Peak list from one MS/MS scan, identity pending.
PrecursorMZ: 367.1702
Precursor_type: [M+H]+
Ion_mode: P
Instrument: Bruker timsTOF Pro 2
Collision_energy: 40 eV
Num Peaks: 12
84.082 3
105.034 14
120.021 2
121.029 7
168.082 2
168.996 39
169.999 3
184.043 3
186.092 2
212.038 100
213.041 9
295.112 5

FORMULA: C18H26N2O4S
NAME: 3-[3-(cyclopropylmethoxy)piperidine-1-carbonyl]-N,N-dimethylbenzene-1-sulfonamide
SMILES: CN(C)S(=O)(=O)c1cccc(C(=O)N2CCCC(OCC3CC3)C2)c1
